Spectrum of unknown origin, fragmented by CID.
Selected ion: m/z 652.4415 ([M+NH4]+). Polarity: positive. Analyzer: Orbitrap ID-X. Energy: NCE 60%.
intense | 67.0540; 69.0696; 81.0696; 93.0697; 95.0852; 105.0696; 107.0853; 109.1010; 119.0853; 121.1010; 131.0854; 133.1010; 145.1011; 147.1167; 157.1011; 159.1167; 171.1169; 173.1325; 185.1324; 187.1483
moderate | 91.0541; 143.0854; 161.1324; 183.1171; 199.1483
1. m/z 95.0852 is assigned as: C7H11+
2. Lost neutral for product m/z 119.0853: C27H51NO9
3. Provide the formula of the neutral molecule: C36H58O9
4. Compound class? Steroids and steroid derivatives / Cucurbitacins
5. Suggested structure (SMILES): CC(CC=CC(C)(C)O)C1CCC2(C)C3C(OC4OC(CO)C(O)C(O)C4O)C=C4C(CCC(O)C4(C)C)C3(C=O)CCC12C
6. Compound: Momordicoside L
